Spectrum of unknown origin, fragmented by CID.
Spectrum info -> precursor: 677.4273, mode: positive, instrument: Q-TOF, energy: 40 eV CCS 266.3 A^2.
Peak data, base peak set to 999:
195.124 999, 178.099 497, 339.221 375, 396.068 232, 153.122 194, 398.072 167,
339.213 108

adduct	[2M+H]+
formula	C20H26N4O
smiles	O=C(NC(c1ccccc1)C1CCC1)N1CCC(c2c[nH]cn2)CC1
